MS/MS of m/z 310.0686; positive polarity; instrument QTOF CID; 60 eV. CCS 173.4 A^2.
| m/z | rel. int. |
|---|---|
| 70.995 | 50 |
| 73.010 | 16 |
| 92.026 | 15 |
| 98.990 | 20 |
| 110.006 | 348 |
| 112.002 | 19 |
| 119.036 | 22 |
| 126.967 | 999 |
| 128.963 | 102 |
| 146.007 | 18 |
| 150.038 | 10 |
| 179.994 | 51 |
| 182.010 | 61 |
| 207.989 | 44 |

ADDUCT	[M+H]+
FORMULA	C13H15N3O2S2
SMILES	Cc1nc(-c2ccsc2)sc1C(=O)NC(C)(C)C(N)=O
